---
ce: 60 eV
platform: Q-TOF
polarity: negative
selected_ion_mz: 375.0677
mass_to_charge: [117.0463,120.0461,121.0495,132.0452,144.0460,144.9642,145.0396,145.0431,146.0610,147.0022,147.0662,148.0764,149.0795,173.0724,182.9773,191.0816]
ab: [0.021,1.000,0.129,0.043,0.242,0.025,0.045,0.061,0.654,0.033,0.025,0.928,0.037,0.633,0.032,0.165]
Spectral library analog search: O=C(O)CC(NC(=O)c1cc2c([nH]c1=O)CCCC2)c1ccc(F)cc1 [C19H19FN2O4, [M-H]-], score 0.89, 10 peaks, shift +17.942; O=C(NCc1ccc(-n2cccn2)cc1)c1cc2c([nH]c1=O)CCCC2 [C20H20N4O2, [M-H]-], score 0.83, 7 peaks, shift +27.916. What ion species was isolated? [M-H]-. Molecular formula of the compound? C19H18Cl2N2O2. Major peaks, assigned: 173.0724 C10H9N2O-; 148.0764 C9H10NO-; 146.0610 C9H8NO-; 144.0460 C9H6NO-; 120.0461 C7H6NO-. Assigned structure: O=C(NC1CCc2c1ccc(Cl)c2Cl)c1cc2c([nH]c1=O)CCCC2.
